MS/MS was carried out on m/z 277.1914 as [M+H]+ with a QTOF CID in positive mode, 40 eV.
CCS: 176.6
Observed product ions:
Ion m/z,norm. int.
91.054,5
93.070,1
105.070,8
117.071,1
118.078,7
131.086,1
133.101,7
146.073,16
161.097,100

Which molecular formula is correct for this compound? C16H24N2O2
What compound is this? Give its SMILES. CCCNC(=O)CNC(=O)c1ccc(C(C)(C)C)cc1
